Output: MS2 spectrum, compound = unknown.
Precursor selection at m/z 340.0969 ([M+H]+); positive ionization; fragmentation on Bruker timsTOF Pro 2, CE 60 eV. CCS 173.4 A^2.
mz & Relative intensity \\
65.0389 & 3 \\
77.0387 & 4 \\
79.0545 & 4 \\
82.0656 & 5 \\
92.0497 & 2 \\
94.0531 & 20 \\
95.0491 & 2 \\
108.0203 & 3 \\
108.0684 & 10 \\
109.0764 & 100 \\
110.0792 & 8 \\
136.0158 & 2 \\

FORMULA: C14H17N3O5S
GROUPS: carboxylic acid, methoxy, sulfonamide, benzene ring, pyrazole
SMILES: CCc1cc(CNS(=O)(=O)c2ccc(OC)c(C(=O)O)c2)[nH]n1
